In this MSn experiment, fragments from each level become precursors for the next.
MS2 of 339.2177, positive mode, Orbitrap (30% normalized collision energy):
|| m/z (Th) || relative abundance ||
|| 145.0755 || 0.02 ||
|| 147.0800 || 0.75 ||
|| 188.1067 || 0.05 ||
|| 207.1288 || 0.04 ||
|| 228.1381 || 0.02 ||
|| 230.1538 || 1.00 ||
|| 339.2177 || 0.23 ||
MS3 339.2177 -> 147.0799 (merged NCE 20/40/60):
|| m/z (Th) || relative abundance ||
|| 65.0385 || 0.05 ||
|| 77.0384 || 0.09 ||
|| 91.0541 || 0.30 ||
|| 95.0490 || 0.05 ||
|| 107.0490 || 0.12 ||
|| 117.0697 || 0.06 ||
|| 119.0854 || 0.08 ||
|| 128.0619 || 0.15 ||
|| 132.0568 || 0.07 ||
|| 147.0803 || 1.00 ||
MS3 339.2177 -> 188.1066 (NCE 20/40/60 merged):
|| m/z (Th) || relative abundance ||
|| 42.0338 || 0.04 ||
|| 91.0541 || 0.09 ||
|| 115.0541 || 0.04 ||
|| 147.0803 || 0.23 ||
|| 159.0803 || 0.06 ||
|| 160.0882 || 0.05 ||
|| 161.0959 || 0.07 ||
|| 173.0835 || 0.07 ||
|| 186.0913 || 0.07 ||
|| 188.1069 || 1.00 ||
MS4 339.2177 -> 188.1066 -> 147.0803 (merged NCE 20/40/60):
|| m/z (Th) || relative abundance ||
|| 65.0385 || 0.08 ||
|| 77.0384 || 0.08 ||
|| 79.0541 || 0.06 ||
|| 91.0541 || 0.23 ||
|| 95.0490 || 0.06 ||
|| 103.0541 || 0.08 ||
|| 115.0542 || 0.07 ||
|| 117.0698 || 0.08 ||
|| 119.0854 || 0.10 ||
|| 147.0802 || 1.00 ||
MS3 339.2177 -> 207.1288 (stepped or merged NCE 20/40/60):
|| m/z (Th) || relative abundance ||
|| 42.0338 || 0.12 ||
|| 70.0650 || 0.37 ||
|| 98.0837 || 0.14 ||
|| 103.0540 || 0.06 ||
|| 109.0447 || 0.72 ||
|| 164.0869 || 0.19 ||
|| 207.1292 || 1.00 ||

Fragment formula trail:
C20H27N4O+ -(C10H16N4)-> C10H11O+
C20H27N4O+ -(C8H13N3)-> C12H14NO+ -(C2H3N)-> C10H11O+
Which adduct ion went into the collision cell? [M+H]+. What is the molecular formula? C20H26N4O. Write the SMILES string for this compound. c1nccc(N(C)C2CCN(CCc3ccc4c(c3)CCO4)CC2)n1. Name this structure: N-{1-[2-(2,3-dihydro-1-benzofuran-5-yl)ethyl]piperidin-4-yl}-N-methylpyrimidin-4-amine.
